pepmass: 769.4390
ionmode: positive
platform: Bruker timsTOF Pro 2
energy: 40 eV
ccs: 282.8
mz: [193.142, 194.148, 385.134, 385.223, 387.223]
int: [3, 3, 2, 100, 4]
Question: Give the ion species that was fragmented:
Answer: [2M+H]+
Question: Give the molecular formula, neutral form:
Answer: C21H28N4O3
Question: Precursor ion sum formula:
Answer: C42H57N8O6+
Question: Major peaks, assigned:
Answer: 385.223 C21H29N4O3+
Question: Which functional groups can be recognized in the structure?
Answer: amide; methoxy; benzene ring; piperidine
Question: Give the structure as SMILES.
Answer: COc1ccc(OC)c(CCC(=O)N2CCC(c3n[nH]c(C4CC4)n3)CC2)c1
Question: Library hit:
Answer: 1-[4-(5-cyclopropyl-1H-1,2,4-triazol-3-yl)piperidin-1-yl]-3-(2,5-dimethoxyphenyl)propan-1-one
